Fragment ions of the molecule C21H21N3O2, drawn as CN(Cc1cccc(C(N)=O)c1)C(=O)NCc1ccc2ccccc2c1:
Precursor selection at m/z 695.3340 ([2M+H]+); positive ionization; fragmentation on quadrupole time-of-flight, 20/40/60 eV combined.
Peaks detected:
dominant [>30%]: 141.070 [C11H9+] / 348.170 [C21H22N3O2+]. intermediate [5-30%]: 331.144 [C21H19N2O2+] / 134.060 [C8H8NO+]. minor [<5%]: 274.124 [C19H16NO+].
Collision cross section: 245.1
